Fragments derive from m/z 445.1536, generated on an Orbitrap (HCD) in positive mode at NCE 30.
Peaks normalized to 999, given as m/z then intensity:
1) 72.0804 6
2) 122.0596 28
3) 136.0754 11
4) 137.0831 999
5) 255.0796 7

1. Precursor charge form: [M+H]+
2. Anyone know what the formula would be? C21H24N4O5S
3. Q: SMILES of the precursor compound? COc1ccc(NS(=O)(=O)c2cc(-c3[nH]ncc3C(=O)N3CCCC3)oc2C)c(C)c1
4. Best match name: N-(4-METHOXY-2-METHYLPHENYL)-2-METHYL-5-[4-(PYRROLIDINE-1-CARBONYL)-1H-PYRAZOL-5-YL]FURAN-3-SULFONAMIDE
